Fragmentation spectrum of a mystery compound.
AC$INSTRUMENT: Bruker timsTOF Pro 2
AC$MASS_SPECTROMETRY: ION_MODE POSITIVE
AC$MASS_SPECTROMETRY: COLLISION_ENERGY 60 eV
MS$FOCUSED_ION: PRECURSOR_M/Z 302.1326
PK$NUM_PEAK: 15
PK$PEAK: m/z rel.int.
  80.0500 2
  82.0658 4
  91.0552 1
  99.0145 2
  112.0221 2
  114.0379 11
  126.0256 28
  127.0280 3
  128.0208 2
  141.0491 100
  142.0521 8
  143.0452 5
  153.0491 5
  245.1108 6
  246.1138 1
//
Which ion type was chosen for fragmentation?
[M+H]+
Which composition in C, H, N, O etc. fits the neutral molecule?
C16H19N3OS
Identify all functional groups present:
amide; primary amine; benzene ring; thiazole
Output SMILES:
CN(C(=O)CN)c1nc2c(s1)CC(c1ccccc1)CC2
